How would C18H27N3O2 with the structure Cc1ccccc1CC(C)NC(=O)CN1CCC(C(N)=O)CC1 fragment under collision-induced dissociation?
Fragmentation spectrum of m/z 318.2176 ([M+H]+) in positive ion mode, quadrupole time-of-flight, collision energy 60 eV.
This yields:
(67.054, 7) <C5H7+>
(68.050, 5) <C4H6N+>
(69.070, 10) <C5H9+>
(70.065, 2) <C4H8N+>
(77.039, 7) <C6H5+>
(79.055, 10) <C6H7+>
(80.049, 6) <C5H6N+>
(81.058, 6) <C5H7N+>
(84.080, 17) <C5H10N+>
(94.065, 18) <C6H8N+>
(95.050, 3) <C6H7O+>
(95.072, 17) <C6H9N+>
(96.081, 100) <C6H10N+>
(98.060, 92) <C5H8NO+>
(103.054, 5) <C8H7+>
(105.070, 57) <C8H9+>
(112.076, 63) <C6H10NO+>
(123.091, 3) <C7H11N2+>
(124.076, 14) <C7H10NO+>
(141.103, 80) <C7H13N2O+>
Collision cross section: 177.1
